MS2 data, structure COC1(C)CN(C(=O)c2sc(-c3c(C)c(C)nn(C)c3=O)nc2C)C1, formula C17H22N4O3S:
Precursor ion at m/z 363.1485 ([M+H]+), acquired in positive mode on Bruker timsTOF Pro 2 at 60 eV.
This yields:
M/Z,Relative intensity,ion
164.082,100,
234.070,20,C11H12N3OS+
262.065,8,C12H12N3O2S+
190.098,4,
70.996,4,
191.105,3,
135.056,3,C7H7N2O+
196.054,2,
Collision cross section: 188.5
